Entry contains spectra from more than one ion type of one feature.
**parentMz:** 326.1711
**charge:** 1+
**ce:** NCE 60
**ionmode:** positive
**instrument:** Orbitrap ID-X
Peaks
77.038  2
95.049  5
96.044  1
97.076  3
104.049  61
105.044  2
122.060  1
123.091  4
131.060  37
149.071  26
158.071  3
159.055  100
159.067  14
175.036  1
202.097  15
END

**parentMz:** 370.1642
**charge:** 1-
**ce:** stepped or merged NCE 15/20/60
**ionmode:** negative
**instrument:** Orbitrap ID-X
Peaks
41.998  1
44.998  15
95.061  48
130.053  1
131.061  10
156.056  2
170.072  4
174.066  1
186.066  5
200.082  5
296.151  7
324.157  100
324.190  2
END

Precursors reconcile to 325.1638 from 326.1711 as [M+H]+; 325.1660 from 370.1642 as [M+HCOO]-.
{"formula": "C16H19N7O", "fragments": "from the [M+HCOO]- precursor, 324.157 C16H18N7O-; 95.061 C5H7N2-", "smiles": "Cc1cc(C)n(CCNC(=O)c2ccc(C)c(-n3cnnn3)c2)n1", "name": "EiM08-40251"}
